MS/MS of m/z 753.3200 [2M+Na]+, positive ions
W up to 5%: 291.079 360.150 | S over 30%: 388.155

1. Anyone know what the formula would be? C20H20FN5O
2. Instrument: Bruker timsTOF Pro 2
3. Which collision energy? 40 eV
4. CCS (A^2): 287.4
